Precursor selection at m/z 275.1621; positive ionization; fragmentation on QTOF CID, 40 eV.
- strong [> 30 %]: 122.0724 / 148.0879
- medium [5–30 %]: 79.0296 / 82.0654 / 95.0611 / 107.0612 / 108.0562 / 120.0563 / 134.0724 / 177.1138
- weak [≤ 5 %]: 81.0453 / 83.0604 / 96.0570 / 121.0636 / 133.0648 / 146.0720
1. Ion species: [M+H]+
2. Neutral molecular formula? C13H18N6O
3. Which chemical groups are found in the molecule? tertiary amine, aniline nitrogen, piperazine, pyrimidine
4. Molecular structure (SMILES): o1nc(CN2CCN(c3ccncn3)CC2)nc1CC
